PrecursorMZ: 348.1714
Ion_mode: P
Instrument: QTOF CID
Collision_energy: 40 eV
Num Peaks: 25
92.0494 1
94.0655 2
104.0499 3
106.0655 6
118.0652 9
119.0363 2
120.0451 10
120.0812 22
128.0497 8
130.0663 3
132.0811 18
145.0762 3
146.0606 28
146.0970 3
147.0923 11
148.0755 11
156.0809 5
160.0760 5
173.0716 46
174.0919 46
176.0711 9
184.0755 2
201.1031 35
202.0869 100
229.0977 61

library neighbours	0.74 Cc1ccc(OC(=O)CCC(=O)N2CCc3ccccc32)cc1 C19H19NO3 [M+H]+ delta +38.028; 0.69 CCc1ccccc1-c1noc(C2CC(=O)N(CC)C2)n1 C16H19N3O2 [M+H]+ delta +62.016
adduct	[M+H]+
candidate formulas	C14H26F4NO2P (+1.1 ppm), C21H21N3O2 (+2.2 ppm), C17H27ClFNO3 (-6.4 ppm); 52 CHNOPSFCl formulas within 10 ppm
formula	C21H21N3O2
fragments	229.0977 C13H13N2O2+; 202.0869 C12H12NO2+; 201.1031 C12H13N2O+; 174.0919 C11H12NO+; 173.0716 C10H9N2O+
rdbe	13
groups	amide; nitrile; benzene ring
smiles	N#CCCN(C(=O)CCC(=O)N1CCc2ccccc21)c1ccccc1
